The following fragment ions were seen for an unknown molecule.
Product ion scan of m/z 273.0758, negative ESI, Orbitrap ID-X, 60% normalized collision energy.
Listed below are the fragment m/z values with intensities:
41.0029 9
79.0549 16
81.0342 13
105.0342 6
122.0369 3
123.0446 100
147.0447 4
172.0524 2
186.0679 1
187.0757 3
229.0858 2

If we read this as [M-H]-, the neutral should be 273.0758 + 1.0073 = 274.0831 Da.
16 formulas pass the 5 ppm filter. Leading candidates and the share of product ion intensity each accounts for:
C9H15N4O4P -0.1 ppm, 99%
C10H15ClN4O3 -0.7 ppm, 96%
C8H11FN6O4 +1.8 ppm, 99%
C13H16F2O2S -3.0 ppm, 100%
C15H14O5 -3.8 ppm, 100%
Rather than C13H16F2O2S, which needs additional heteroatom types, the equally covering C15H14O5 is selected (-3.8 ppm, RDBE 9).
The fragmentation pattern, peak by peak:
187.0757 C12H11O2-, loss of C3H2O3
123.0446 C7H7O2-, loss of C8H6O3
122.0369 C7H6O2-, loss of C8H7O3
105.0342 C7H5O-, loss of C8H8O4
81.0342 C5H5O-, loss of C10H8O4
79.0549 C6H7-, loss of C9H6O5
How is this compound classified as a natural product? Shikimates and Phenylpropanoids > Phenolic acids (C6-C1)
Organism(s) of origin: Aspergillus fumigatus
Solution: 10-deoxygerfelin (C15H14O5), SMILES Cc1cc(O)cc(Oc2cc(C)c(C(=O)O)c(O)c2)c1.
